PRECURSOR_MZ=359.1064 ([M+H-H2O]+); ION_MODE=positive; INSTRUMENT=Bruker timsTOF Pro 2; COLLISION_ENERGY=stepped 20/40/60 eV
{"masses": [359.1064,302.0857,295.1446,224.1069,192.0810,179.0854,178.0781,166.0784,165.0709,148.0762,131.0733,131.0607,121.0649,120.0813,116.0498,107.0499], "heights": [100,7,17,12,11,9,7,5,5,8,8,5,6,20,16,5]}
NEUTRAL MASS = 376.1093
FORMULA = C18H20N2O5S
FRAGMENTS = 302.0857 C16H16NO3S+, 148.0762 C9H10NO+, 131.0733 C9H9N+, 120.0813 C8H10N+, 116.0498 C8H6N+
SMILES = CNS(=O)(=O)c1ccc(CCC(=O)NCc2ccc(C(=O)O)cc2)cc1
